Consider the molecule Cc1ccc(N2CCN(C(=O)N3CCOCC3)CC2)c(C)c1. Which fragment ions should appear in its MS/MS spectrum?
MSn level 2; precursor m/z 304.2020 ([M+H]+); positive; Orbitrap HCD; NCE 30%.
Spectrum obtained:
70.0286 (11, C3H4NO+), 86.0959 (3), 114.0548 (52, C5H8NO2+), 157.0970 (5, C7H13N2O2+), 217.1337 (100, C13H17N2O+), 304.2024 (26, C17H26N3O2+)
